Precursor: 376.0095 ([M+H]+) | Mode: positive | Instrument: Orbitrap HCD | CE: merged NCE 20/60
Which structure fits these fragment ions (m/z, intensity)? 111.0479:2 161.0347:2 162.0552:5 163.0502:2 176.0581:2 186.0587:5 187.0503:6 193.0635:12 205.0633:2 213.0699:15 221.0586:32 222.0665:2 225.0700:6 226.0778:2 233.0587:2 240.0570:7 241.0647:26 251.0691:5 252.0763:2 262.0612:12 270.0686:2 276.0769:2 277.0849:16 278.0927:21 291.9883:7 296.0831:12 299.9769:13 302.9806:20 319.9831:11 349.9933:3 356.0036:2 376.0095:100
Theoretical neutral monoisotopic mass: 375.0019. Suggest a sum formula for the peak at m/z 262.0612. C15H8N3O2+. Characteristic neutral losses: BrH (hydrogen bromide) to 296.0831. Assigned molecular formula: C16H11BrFN3O2. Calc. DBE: 12. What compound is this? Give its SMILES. Fc1c(Br)cccc1Nc1ncnc2cc3c(cc12)OCCO3.
